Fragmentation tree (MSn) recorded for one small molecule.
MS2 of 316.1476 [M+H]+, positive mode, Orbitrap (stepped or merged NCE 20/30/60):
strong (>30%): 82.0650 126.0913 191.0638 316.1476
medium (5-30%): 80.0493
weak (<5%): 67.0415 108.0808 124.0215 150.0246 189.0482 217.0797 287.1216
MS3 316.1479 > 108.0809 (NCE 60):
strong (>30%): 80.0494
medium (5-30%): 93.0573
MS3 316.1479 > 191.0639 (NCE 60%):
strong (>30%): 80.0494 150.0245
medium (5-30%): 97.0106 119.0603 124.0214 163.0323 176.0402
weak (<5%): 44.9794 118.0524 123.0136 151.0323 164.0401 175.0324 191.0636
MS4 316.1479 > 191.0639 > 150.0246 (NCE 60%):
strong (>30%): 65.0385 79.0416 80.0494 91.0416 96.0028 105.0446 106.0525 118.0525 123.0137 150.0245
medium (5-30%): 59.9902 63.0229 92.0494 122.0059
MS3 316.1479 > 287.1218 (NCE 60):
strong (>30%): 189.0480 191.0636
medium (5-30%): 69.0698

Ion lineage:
C17H22N3OS+ -(C10H12N2OS)-> C7H10N+
C17H22N3OS+ -(C7H11NO)-> C10H11N2S+ -(C3H5)-> C7H6N2S+
C17H22N3OS+ -(CH3N)-> C16H19N2OS+
- Predicted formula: C17H21N3OS
- Any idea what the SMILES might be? O=C(CCC1CCNC1)Nc1ccc2nc(C3CC3)sc2c1
